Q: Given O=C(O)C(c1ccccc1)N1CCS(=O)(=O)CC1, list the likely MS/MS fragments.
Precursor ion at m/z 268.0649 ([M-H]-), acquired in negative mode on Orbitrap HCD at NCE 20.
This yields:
strong (>30%): 78.985 [CH3O2S-] 93.001 [C2H5O2S-] 105.001 [C3H5O2S-] 132.081 [C9H10N-] 224.075 [C11H14NO2S-]
medium (5-30%): 63.962 [O2S-] 64.970 [HO2S-]
weak (<5%): 119.017 [C4H7O2S-] 176.071 [C10H10NO2-]
